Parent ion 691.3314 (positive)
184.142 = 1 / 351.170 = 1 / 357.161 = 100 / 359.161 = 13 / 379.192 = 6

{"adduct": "[2M+Na]+", "formula": "C18H26N2O2S", "instrument": "Bruker timsTOF Pro 2", "collision_energy": "40 eV", "ccs": "251.6"}
